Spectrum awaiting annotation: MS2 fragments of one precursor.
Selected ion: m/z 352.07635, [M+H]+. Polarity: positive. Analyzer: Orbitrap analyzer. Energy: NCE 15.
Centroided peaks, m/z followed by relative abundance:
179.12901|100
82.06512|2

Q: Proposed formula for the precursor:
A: C14H19BrN5O+
Q: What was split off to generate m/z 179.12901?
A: C5H4BrNO
Q: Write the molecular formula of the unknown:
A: C14H18BrN5O
Q: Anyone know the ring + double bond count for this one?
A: 8
Q: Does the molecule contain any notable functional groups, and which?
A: tertiary amine; pyridine; pyrrolidine; aryl bromide
Q: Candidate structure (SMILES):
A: Cc1nnc(CN2CCC(Oc3ccncc3Br)C2)n1C
